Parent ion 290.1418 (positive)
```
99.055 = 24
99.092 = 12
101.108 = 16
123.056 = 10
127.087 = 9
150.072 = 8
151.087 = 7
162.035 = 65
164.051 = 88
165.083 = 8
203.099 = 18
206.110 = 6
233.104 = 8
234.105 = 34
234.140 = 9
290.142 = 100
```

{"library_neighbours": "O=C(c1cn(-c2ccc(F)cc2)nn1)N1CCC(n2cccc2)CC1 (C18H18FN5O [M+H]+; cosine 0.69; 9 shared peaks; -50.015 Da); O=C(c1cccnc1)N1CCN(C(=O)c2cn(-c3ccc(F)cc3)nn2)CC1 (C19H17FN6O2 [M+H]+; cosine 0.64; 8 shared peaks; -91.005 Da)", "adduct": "[M+H]+", "formula": "C14H16FN5O", "groups": "amide; secondary amine; benzene ring; pyrrolidine; aryl fluoride", "smiles": "CN(C(=O)c1cn(-c2ccc(F)cc2)nn1)C1CCNC1", "instrument": "Bruker timsTOF Pro 2", "collision_energy": "20 eV", "ccs": "173.1"}
